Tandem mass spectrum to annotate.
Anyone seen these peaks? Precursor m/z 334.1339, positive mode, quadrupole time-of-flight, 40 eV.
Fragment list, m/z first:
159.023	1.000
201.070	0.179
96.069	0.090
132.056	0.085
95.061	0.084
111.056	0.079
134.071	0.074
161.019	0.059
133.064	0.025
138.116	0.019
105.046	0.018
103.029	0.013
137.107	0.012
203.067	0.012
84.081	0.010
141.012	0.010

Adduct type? [M+H]+. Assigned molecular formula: C15H19N5O2S. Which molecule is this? N-(4-cyanopyridin-2-yl)-N,3,5-trimethyl-1-(propan-2-yl)-1H-pyrazole-4-sulfonamide. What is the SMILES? Cc1nn(C(C)C)c(C)c1S(=O)(=O)N(C)c1cc(C#N)ccn1.
